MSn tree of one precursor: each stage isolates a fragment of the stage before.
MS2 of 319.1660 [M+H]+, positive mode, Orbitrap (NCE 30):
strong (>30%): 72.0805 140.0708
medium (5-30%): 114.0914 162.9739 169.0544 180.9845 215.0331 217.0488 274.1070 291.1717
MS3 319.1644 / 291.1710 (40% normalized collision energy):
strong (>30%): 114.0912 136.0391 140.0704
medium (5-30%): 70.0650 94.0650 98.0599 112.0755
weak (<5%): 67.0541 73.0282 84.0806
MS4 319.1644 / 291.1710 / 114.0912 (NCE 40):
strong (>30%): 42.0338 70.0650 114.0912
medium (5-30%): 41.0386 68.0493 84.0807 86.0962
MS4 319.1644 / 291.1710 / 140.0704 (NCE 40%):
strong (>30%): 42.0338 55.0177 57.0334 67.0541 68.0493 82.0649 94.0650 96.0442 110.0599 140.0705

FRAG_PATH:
C17H23N2O4+, minus CO gives C16H23N2O3+, minus C10H11NO2 gives C6H12NO+
C17H23N2O4+, minus CO gives C16H23N2O3+, minus C9H13NO gives C7H10NO2+
Question: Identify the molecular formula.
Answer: C17H22N2O4
Question: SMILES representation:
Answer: CCCOc1ccccc1N1C(=O)CC(N2CCOCC2)C1=O
Question: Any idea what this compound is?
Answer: 3-(4-morpholinyl)-1-(2-propoxyphenyl)-2,5-pyrrolidinedione
